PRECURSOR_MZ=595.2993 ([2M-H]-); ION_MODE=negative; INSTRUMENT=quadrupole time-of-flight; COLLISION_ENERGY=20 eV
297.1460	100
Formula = C14H22N2O5
Fragments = 297.1460 C14H21N2O5-
